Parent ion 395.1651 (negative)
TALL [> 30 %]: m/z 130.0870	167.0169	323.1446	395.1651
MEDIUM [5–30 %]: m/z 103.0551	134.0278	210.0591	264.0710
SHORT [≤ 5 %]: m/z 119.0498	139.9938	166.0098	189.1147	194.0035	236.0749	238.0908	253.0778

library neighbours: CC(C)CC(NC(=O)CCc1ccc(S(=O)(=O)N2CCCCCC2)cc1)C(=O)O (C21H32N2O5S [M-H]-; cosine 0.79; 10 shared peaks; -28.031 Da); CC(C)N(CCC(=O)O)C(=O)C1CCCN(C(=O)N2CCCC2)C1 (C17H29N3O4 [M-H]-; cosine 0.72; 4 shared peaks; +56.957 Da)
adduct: [M-H]-
neutral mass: 396.1719
formula: C19H28N2O5S
fragments: 323.1446 C16H23N2O3S-, 264.0710 C13H14NO3S-, 167.0169 C8H7O2S-, 134.0278 C4H8NO2S-, 130.0870 C6H12NO2-
rdbe: 7
groups: carboxylic acid, amide, sulfonamide, benzene ring, pyrrolidine
smiles: CC(C)N(CCC(=O)O)C(=O)CCc1ccc(S(=O)(=O)N2CCCC2)cc1
instrument: Bruker timsTOF Pro 2
collision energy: 20/40/60 eV combined
ccs: 187.1
